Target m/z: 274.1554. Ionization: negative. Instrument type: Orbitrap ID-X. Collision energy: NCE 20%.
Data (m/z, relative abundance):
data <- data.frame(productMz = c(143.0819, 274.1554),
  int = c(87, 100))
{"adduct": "[M-H]-", "candidate_formulas": "C10H22ClN7 (+0.6 ppm), C10H21F4N3O (+2.2 ppm), C15H21N3O2 (-2.5 ppm), C8H18FN9O (+3.1 ppm)", "formula": "C15H21N3O2", "precursor_ion": "C15H20N3O2-", "rdbe": "7", "smiles": "O=C(CC1CNCC1O)NCc1cncc2c1CCC2"}
